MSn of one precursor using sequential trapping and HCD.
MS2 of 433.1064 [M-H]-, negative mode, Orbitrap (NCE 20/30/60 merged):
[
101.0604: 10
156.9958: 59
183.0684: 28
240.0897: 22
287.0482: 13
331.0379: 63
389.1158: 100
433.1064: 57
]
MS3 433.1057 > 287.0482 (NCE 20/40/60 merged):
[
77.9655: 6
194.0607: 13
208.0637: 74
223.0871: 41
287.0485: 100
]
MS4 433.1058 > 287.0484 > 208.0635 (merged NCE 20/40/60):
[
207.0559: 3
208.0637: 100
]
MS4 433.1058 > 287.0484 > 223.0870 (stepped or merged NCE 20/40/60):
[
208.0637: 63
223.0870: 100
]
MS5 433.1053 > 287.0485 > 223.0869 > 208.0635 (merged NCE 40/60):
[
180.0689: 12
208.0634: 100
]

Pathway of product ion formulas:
C20H21N2O7S- -(C6H10O4)-> C14H11N2O3S-
formula	C20H22N2O7S
smiles	CC(C)(C)C(=O)Oc1ccc(S(=O)(=O)Nc2ccccc2C(=O)NCC(=O)O)cc1
name	Sivelestat
